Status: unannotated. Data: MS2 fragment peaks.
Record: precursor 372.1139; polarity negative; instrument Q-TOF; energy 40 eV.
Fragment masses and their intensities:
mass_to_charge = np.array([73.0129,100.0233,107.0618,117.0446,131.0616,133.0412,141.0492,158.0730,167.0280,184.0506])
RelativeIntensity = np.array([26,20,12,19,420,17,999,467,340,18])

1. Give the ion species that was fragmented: [M+HCOO]-
2. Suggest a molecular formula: C16H17N5OS
3. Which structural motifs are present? urea; benzene ring; pyrazole; thiazole
4. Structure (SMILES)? N(C(=O)Nc1cnn(-c2ccccc2)c1)C(C)c1csc(C)n1
